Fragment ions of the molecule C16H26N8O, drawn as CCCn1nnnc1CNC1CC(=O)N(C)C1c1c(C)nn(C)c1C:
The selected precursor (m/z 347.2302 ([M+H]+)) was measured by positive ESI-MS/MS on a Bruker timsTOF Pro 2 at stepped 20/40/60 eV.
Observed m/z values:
**STRONG (30-100%)** 237.146 [C10H17N6O+]; 125.072 [C6H9N2O+]
**MEDIUM (5-30%)** 316.189 [C15H22N7O+]; 204.114 [C11H14N3O+]; 178.098 [C9H12N3O+]; 123.093 [C7H11N2+]; 97.053 [C3H5N4+]; 96.045 [C5H6NO+]
**WEAK (0-5%)** 176.119 [C10H14N3+]; 176.095 [C8H10N5+]; 162.103 [C9H12N3+]; 152.083; 147.092 [C9H11N2+]; 98.060 [C5H8NO+]; 97.076 [C5H9N2+]; 96.069 [C5H8N2+]
